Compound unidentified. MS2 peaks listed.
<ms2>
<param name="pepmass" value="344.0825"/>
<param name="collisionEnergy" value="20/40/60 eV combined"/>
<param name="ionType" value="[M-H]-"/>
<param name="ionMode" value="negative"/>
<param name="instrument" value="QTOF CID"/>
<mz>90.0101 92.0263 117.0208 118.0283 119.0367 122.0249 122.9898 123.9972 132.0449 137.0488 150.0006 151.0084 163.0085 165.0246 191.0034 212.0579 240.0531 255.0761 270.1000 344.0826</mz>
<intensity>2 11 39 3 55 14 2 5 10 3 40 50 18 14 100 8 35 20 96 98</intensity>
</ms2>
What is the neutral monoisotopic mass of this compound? 345.0896
Any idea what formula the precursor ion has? C15H14N5O3S-
Formula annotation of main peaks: 191.0034 C7H3N4OS-, 151.0084 C5H3N4S-, 119.0367 C5H3N4-
Suggest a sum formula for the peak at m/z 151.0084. C5H3N4S-
Mass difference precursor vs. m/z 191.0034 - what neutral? C8H11NO2
Chemical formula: C15H15N5O3S
In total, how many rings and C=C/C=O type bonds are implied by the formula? 11
Which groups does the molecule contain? amide, methoxy, thioether, benzene ring, imidazole, pyrimidine
SMILES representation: COc1ccc(NC(=O)CSc2ncnc3[nH]cnc23)cc1OC
